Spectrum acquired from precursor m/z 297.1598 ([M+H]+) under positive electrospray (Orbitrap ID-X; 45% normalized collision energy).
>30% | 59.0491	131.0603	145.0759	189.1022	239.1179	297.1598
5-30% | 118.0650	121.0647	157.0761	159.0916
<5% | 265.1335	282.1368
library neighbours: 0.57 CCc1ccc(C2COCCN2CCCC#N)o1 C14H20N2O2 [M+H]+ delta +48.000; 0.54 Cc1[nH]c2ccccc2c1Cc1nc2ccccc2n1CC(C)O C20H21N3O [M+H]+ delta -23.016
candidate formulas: C18H20N2O2 (+0.2 ppm), C8H18F2N8O2 (+1.5 ppm), C11H20N8S (-2.2 ppm), C15H24ClF3 (+2.2 ppm), C13H20F4N2O (+4.5 ppm); 12 CHNOPSFCl formulas within 5 ppm
formula: C18H20N2O2
fragments: 239.1179 C15H15N2O+, 189.1022 C11H13N2O+, 159.0916 C10H11N2+, 157.0761 C10H9N2+, 145.0759 C9H9N2+, 131.0603 C8H7N2+, 121.0647 C8H9O+, 59.0491 C3H7O+
groups: methoxy; benzene ring; imidazole
smiles: COCCn1c(Cc2ccc(OC)cc2)nc2ccccc21
